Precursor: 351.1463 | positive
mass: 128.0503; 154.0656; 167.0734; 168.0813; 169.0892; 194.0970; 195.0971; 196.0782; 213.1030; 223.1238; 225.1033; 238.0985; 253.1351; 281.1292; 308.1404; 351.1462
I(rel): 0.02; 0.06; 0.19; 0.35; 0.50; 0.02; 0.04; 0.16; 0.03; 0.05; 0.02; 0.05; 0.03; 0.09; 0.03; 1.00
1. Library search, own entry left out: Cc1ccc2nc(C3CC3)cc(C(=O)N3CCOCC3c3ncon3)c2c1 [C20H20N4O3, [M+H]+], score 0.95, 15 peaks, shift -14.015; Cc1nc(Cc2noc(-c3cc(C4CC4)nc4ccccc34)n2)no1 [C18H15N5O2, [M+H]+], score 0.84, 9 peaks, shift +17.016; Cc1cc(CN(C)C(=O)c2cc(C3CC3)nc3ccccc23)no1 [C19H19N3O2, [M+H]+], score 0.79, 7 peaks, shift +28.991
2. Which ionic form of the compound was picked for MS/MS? [M+H]+
3. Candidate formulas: C16H27FO3S2 (+1.3 ppm), C17H23N2O4P (-1.5 ppm), C19H18N4O3 (+3.2 ppm); 71 CHNOPSFCl formulas within 10 ppm
4. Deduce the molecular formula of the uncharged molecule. C19H18N4O3
5. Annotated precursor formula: C19H19N4O3+
6. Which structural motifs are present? amide, benzene ring, pyridine, morpholine
7. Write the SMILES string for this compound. O=C(c1cc(C2CC2)nc2ccccc12)N1CCOCC1c1ncon1
8. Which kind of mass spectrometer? Bruker timsTOF Pro 2
9. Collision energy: 20/40/60 eV combined
10. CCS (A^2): 183.0
